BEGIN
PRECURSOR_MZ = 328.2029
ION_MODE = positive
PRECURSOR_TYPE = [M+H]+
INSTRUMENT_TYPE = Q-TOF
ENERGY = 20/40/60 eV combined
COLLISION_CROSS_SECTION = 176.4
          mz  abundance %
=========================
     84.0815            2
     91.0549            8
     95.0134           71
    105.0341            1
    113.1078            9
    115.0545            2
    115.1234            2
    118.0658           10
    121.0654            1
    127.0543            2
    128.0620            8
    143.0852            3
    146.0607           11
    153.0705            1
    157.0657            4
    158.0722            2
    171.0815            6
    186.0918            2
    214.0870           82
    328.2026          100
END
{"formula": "C19H25N3O2", "smiles": "c1cc(CNC(=O)c2ccco2)ccc1CN1CCN(CC)CC1", "name": "N-({4-[(4-ethylpiperazin-1-yl)methyl]phenyl}methyl)furan-2-carboxamide"}
